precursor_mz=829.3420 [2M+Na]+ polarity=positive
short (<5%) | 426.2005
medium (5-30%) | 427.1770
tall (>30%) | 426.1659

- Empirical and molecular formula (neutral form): C21H21N7O2
- Which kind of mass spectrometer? Bruker timsTOF Pro 2
- Collision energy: 60 eV
- CCS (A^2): 279.8
